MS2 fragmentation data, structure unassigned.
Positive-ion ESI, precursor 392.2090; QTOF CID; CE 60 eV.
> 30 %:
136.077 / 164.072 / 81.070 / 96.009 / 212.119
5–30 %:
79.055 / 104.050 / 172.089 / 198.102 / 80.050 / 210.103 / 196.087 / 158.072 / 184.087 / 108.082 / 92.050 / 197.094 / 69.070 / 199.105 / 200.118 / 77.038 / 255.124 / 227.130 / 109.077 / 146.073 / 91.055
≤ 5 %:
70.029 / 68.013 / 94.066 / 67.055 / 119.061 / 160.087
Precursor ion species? [M+H]+. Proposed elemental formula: C22H25N5O2. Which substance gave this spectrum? 1-(2-cyclopentyl-1,3-oxazole-4-carbonyl)-3-(5-phenyl-1H-1,2,4-triazol-3-yl)piperidine. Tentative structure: O=C(c1coc(C2CCCC2)n1)N1CCCC(c2n[nH]c(-c3ccccc3)n2)C1.
